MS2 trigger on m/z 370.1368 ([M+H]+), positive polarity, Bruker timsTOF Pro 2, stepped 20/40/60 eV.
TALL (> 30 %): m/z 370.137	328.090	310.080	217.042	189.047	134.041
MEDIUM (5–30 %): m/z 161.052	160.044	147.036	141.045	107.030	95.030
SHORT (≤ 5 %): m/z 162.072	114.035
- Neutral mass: 369.1289
- Propose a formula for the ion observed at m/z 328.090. C17H12F2N3O2+
- What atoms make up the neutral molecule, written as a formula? C20H17F2N3O2
- Calc. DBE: 13
- Functional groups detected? amide; benzene ring; aryl fluoride
- Annotated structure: CC(C)N(C(=O)c1nn(-c2ccc(F)cc2)ccc1=O)c1ccc(F)cc1
